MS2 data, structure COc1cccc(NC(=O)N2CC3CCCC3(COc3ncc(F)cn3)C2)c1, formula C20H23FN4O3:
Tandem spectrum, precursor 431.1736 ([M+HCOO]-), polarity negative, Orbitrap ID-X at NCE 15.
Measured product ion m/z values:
strong (>30%): 44.998 385.169
medium (5-30%): 113.016
